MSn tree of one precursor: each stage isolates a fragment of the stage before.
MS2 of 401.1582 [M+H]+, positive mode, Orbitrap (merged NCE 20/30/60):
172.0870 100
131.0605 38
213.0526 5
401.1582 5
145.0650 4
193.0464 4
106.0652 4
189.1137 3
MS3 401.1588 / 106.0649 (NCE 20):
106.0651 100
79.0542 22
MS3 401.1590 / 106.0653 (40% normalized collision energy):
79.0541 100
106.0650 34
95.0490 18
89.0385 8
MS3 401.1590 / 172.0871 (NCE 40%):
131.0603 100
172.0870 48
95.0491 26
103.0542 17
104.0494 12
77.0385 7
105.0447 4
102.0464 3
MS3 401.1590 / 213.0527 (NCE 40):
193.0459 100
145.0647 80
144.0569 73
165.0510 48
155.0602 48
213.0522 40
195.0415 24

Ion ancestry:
C21H20F3N4O+, minus C14H12F3N3O gives C7H8N+
C21H20F3N4O+, minus C14H12F3N3O gives C7H8N+
C21H20F3N4O+, minus C11H10F3NO gives C10H10N3+
C21H20F3N4O+, minus C10H12N4 gives C11H8F3O+
- Top-ranked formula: C21H19F3N4O
- Canonical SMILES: Cc1nc(C(NC(=O)C2CC2c2ccc(C(F)(F)F)cc2)c2ccccc2)n[nH]1
